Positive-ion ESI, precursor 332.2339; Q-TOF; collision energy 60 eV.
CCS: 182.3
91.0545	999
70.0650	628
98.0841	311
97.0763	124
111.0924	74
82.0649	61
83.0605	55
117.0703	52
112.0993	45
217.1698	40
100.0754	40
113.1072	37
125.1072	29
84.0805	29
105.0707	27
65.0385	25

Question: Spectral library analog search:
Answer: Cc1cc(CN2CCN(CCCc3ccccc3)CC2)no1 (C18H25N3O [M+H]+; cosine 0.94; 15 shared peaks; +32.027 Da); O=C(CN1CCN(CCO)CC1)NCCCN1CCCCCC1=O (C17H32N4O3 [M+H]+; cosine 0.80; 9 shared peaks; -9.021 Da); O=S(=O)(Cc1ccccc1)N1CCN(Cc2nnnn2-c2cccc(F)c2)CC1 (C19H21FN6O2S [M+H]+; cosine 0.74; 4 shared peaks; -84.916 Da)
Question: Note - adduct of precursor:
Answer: [M+H]+
Question: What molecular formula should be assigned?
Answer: C19H29N3O2
Question: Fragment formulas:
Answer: 98.0841 C5H10N2+, 91.0545 C7H7+, 70.0650 C4H8N+
Question: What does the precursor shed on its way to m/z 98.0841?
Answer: C14H20NO2
Question: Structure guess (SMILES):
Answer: C(=O)(CN1CCN(CCCc2ccccc2)CC1)N1CCOCC1
Question: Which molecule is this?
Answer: 1-(morpholin-4-yl)-2-[4-(3-phenylpropyl)piperazin-1-yl]ethan-1-one
